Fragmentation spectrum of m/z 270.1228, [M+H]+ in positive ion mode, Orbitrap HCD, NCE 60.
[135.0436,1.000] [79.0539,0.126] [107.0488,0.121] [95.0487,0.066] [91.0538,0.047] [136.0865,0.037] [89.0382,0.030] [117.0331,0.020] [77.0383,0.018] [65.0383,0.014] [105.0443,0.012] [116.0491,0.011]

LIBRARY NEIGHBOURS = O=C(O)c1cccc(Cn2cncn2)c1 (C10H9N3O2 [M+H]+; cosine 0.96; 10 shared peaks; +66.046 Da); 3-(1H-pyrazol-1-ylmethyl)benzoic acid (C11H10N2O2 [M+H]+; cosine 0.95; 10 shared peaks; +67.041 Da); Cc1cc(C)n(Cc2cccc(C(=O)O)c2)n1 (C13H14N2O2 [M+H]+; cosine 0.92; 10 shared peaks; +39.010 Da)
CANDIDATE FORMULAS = C12H19ClF3N (-1.1 ppm), C10H15F4N3O (+1.5 ppm), C8H12FN9O (+2.4 ppm), C15H15N3O2 (-3.4 ppm), C8H20FN5S2 (+4.1 ppm); 9 CHNOPSFCl formulas within 5 ppm
FORMULA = C15H15N3O2
FRAGMENTS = 135.0436 C8H7O2+; 107.0488 C7H7O+; 95.0487 C6H7O+; 91.0538 C7H7+; 79.0539 C6H7+
GROUPS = carboxylic acid, benzene ring, pyrimidine
SMILES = O=C(O)c1cccc(CNc2ncnc3c2CCC3)c1
